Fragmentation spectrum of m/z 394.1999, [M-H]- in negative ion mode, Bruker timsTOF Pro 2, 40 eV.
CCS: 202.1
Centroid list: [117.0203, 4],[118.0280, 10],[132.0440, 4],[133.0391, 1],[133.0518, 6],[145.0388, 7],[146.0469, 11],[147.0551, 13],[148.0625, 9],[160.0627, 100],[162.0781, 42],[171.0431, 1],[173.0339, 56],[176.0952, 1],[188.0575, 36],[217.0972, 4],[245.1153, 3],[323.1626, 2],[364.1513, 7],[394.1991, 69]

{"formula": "C20H25N7O2", "smiles": "COc1cccc(N2CCC(CNC(=O)CN(C)c3ncnc4nc[nH]c34)C2)c1"}
